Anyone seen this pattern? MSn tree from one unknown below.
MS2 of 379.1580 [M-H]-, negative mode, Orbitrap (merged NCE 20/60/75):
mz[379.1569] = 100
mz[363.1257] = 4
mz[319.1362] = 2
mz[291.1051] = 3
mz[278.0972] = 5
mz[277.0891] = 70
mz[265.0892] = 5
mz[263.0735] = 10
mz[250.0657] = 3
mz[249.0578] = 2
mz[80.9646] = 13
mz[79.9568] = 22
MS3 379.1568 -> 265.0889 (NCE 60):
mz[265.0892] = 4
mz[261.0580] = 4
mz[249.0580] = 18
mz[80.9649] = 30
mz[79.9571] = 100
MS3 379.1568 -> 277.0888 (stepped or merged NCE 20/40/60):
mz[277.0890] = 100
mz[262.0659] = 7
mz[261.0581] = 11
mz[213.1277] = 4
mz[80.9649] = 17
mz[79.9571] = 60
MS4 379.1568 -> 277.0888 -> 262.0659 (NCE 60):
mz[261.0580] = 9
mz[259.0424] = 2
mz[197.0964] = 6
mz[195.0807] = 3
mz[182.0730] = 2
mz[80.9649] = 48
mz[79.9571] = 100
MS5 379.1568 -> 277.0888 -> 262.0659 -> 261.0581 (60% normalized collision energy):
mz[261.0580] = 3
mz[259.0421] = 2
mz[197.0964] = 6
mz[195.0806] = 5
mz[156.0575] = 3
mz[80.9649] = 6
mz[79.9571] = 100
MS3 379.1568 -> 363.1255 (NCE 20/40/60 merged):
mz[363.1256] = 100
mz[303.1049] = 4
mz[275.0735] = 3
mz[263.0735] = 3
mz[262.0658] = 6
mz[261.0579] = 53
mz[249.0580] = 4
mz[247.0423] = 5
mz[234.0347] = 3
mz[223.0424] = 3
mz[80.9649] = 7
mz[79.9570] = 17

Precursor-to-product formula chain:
C20H27O5S- -(C6H10O2)-> C14H17O3S-
C20H27O5S- -(C5H10O2)-> C15H17O3S- -(CH3)-> C14H14O3S- -(H)-> C14H13O3S-
C20H27O5S- -(CH4)-> C19H23O5S-
1. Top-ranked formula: C20H28O5S
2. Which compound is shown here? Ecabet
3. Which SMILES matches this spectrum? CC(C)c1cc2c(cc1S(=O)(=O)O)C1(C)CCCC(C)(C(=O)O)C1CC2
